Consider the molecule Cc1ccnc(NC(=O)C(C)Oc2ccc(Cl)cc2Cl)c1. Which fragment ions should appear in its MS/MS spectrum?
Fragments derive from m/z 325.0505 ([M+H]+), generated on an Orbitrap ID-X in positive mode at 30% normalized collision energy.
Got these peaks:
164.094 <100> (C9H12N2O+); 108.068 <33> (C6H8N2+); 135.091 <20> (C8H11N2+); 325.050 <9> (C15H15Cl2N2O2+); 135.055 <8> (C7H7N2O+);
163.086 <5> (C9H11N2O+); 109.076 <4> (C6H9N2+); 307.040 <3> (C15H13Cl2N2O+); 149.071 <2> (C8H9N2O+)
